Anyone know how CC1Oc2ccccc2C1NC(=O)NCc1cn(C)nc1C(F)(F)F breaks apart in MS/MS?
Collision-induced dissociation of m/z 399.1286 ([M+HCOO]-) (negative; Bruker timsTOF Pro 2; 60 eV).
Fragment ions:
93.0339 1.000 = C6H5O-
107.0493 0.056 = C7H7O-
118.0296 0.086 = C7H4NO-
148.0763 0.255 = C9H10NO-
149.0314 0.051
